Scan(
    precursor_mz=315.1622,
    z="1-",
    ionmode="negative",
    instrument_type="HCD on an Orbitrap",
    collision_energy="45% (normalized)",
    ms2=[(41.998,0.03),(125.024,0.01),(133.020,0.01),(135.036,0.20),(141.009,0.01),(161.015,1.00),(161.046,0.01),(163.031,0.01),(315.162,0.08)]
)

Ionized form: [M-H]-
So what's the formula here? C17H21FN4O
Product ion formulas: 161.015 C8H2FN2O-, 135.036 C7H4FN2-, 41.998 CNO-
Anything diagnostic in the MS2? 41.998 = cyanate
Structure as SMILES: N#Cc1cc(NC(=O)N2CCC(CN3CCCC3)C2)ccc1F
